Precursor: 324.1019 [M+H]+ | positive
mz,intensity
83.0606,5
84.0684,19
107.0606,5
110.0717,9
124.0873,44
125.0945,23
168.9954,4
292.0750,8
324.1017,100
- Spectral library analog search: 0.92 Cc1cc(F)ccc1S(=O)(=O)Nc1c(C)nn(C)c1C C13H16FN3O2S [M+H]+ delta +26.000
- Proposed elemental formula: C14H17N3O4S
- Product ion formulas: 292.0750 C13H14N3O3S+, 168.9954 C7H5O3S+, 124.0873 C6H10N3+, 110.0717 C5H8N3+, 107.0606 C6H7N2+
- Which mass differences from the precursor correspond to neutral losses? CH4O (methanol) to 292.0750
- List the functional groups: ester, methoxy, sulfonamide, benzene ring, pyrazole
- Predicted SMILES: COC(=O)c1cccc(S(=O)(=O)Nc2c(C)nn(C)c2C)c1
- Instrument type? Bruker timsTOF Pro 2
- Collision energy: stepped 20/40/60 eV
- Collision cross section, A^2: 170.0
